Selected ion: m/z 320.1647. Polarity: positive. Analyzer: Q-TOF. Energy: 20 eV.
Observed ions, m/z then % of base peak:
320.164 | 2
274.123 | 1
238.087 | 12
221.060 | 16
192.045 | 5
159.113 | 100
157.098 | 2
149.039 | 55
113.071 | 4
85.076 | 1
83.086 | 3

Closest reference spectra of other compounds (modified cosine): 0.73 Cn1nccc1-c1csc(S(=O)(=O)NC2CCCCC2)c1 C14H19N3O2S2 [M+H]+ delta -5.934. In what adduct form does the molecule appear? [M+H]+. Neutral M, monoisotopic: 319.1566. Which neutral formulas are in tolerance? C8H20F3N7O3 (-1.7 ppm), C13H25N3O4S (+2.7 ppm), C8H23F2N7O2S (-8.7 ppm), C13H22FN3O5 (+9.6 ppm); 31 CHNOPSFCl formulas within 10 ppm. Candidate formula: C13H25N3O4S. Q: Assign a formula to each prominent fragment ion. 238.087 C7H16N3O4S+; 221.060 C7H13N2O4S+; 159.113 C7H15N2O2+; 113.071 C5H9N2O+; 83.086 C6H11+. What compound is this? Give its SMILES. CCOC(=O)N1CCN(S(=O)(=O)NC2CCCCC2)CC1.
